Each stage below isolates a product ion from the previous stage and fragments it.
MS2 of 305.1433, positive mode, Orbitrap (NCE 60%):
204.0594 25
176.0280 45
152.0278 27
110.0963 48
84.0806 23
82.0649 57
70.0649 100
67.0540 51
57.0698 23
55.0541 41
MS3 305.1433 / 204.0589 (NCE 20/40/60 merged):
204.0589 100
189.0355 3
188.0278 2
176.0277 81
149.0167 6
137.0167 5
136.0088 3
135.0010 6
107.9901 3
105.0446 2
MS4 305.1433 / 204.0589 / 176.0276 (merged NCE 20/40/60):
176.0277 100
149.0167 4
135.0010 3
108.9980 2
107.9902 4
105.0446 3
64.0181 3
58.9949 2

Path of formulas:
C15H21N4OS+, minus C5H11NO gives C10H10N3S+, minus C2H4 gives C8H6N3S+
Ion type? [M+H]+. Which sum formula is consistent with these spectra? C15H20N4OS. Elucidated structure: c1cc2sc(NC3CCN(C4CCOCC4)C3)nc2cn1.
